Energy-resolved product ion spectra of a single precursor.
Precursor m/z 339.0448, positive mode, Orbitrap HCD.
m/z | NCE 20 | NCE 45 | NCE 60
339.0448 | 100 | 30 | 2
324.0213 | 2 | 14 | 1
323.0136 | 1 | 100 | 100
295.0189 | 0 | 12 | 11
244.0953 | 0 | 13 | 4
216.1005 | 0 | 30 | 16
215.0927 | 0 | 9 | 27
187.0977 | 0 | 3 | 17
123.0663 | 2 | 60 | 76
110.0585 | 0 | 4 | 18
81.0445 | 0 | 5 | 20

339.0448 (C13H16BrN4O2+) dominates at low energy and 323.0136 (C12H12BrN4O2+) at high energy.
Adduct:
[M+H]+
Propose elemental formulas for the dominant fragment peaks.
324.0213 C12H13BrN4O2+; 323.0136 C12H12BrN4O2+; 295.0189 C11H12BrN4O+; 244.0953 C12H12N4O2+; 216.1005 C11H12N4O+; 215.0927 C11H11N4O+; 123.0663 C5H7N4+; 110.0585 C4H6N4+
Which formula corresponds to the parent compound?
C13H15BrN4O2
Structure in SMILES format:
COc1cc(Cc2cnc(N)nc2N)cc(Br)c1OC
